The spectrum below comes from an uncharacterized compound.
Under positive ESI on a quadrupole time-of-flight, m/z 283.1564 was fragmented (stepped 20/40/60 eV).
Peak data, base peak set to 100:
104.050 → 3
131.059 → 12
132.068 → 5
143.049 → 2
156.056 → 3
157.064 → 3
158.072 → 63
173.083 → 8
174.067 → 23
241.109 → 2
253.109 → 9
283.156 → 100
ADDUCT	[M+H]+
NEUTRAL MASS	282.1481
FRAGMENTS	253.109 C14H13N4O+; 173.083 C9H9N4+; 132.068 C8H8N2+; 131.059 C8H7N2+
FORMULA	C16H18N4O
SMILES	Cc1cc(-c2noc(C(C)(C)C3CC3)n2)cc2nc[nH]c12
